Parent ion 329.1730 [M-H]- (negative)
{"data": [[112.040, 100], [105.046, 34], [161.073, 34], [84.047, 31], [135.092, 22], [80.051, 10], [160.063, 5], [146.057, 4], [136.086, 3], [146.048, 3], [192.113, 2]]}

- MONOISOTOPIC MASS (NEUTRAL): 330.1804
- Possible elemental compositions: C16H22N6O2 (-0.4 ppm), C15H26N2O6 (+3.6 ppm), C13H28F2N2O3S (+4.3 ppm), C9H27FN8S2 (+5.6 ppm), C16H27FN2O2S (+7.7 ppm); 35 CHNOPSFCl formulas within 10 ppm
- From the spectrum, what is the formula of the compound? C16H22N6O2
- Give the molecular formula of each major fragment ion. 161.073 C9H9N2O-, 112.040 C5H6NO2-, 105.046 C6H5N2-
- Present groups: amide, lactam, imidazole, pyrazole
- Best-matching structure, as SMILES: Cc1c(C2C(C(=O)N(C)Cc3ncc[nH]3)CC(=O)N2C)cnn1C
- Instrument: Bruker timsTOF Pro 2
- Which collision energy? 60 eV
- Collision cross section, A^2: 176.2
